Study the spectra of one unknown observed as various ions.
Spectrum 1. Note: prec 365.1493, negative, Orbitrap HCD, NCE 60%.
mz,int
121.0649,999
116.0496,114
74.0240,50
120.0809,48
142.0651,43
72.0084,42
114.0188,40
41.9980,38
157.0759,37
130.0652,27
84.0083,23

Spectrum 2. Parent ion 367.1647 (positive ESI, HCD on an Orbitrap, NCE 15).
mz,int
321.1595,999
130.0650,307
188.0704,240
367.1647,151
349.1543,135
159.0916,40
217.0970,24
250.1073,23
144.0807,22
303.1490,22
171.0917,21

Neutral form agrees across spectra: 366.1566 from 365.1493 as [M-H]-, 366.1574 from 367.1647 as [M+H]+.
Formula	C21H22N2O4
Fragments	from the [M-H]- precursor, 142.0651 C10H8N-; 121.0649 C8H9O-; 120.0809 C8H10N-; 116.0496 C8H6N-; 74.0240 C2H4NO2-
Smiles	Cc1ccc(C)c(OCC(=O)NC(Cc2c[nH]c3ccccc23)C(=O)O)c1
